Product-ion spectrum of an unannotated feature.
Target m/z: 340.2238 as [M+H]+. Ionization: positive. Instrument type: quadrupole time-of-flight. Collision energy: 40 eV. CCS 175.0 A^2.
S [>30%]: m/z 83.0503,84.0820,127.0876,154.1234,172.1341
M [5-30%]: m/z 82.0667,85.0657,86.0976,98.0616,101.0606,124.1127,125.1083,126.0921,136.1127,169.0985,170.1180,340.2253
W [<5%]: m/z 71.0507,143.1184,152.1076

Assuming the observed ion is [M+H]+, M is 340.2238 - 1.0073 = 339.2165 Da.
We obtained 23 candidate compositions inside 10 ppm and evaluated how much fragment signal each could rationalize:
C10H29N9O2S +0.1 ppm, 60%
C17H29N3O4 +2.1 ppm, 62%
C11H30N7O3P +5.2 ppm, 55%
Fragment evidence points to C17H29N3O4; deviation +2.1 ppm, 5 rings plus double bonds.
Product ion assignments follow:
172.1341 C9H18NO2+, loss of C8H12N2O2
169.0985 C8H13N2O2+, loss of C9H17NO2
154.1234 C9H16NO+, loss of C8H14N2O3
127.0876 C6H11N2O+, loss of C11H19NO3
101.0606 C5H9O2+, loss of C12H21N3O2
84.0820 C5H10N+, loss of C12H20N2O4; tetrahydropyridinium (piperidine type)
83.0503 C5H7O+, loss of C12H23N3O3
Structural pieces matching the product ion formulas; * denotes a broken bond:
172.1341 *N1CC(C)(C)OC2(CCOC2)C1
169.0985 *C(=O)NC1CCN(C(C)=O)CC1
101.0606 *CC1(O*)CCOC1
84.0820 *C1CCN(*)CC1
We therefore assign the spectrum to CC(=O)N1CCC(NC(=O)N2CC(C)(C)OC3(CCOC3)C2)CC1, a compound of formula C17H29N3O4.
